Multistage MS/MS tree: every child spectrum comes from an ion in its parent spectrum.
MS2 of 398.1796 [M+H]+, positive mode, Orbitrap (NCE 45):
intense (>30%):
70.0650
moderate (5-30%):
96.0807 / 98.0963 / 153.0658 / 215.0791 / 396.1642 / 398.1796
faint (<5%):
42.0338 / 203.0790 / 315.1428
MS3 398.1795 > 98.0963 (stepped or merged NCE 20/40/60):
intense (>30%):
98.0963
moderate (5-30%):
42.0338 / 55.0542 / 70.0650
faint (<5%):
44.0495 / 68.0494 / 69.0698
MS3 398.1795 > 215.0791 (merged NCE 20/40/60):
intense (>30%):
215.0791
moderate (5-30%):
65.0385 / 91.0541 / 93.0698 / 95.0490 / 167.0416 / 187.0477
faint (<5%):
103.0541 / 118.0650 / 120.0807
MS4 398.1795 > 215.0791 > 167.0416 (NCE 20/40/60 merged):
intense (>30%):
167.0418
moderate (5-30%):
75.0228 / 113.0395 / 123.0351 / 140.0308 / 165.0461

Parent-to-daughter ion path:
C18H23F3N5O2+ -(C12H11F3N4O2)-> C6H12N+
C18H23F3N5O2+ -(C8H13N3O2)-> C10H10F3N2+ -(C2H5F)-> C8H5F2N2+
Question: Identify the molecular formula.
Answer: C18H22F3N5O2
Question: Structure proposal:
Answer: Cc1cnc(C(=O)N2CCn3c(C(F)(F)F)nc(C4CCN(C)CC4)c3C2)o1
